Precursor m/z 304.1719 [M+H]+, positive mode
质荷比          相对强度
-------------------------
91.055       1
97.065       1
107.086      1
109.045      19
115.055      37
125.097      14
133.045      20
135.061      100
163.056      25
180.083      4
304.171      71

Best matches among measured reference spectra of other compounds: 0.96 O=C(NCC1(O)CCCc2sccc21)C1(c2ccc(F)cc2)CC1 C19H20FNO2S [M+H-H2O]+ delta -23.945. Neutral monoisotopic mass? 303.1635. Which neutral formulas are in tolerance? C15H23F2NO3 (+0.1 ppm), C13H25F4NS (+0.8 ppm), C18H22FNO2 (+3.8 ppm), C21H21NO (+7.6 ppm), C11H19F2N7O (+8.9 ppm); 18 CHNOPSFCl formulas within 10 ppm. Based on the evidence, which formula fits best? C18H22FNO2. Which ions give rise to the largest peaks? 163.056 C10H8FO+; 135.061 C9H8F+; 133.045 C9H6F+; 115.055 C9H7+; 109.045 C7H6F+. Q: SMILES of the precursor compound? CC1(C)C(NC(=O)C2(c3cccc(F)c3)CC2)C2CCOC21. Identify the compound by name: N-{7,7-dimethyl-2-oxabicyclo[3.2.0]heptan-6-yl}-1-(3-fluorophenyl)cyclopropane-1-carboxamide. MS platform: Bruker timsTOF Pro 2. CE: 20/40/60 eV combined.
